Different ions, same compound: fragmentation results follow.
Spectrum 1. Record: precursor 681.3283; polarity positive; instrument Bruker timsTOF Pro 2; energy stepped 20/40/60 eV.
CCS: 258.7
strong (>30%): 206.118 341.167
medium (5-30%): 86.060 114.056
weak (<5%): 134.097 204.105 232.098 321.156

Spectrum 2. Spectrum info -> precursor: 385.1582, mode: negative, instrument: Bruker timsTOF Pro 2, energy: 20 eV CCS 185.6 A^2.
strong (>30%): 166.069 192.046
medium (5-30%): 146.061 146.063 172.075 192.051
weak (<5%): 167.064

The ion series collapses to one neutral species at 340.1605 from 681.3283 as [2M+H]+, 340.1600 from 385.1582 as [M+HCOO]-.
Elemental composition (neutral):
C17H22F2N2O3
Top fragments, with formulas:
from the [2M+H]+ precursor, 341.167 C17H23F2N2O3+; 134.097 C9H12N+; 114.056 C5H8NO2+; 86.060 C4H8NO+
Which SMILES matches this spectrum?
CCN1C(=O)COC(C(=O)NCCC(C)(F)F)C1c1ccccc1
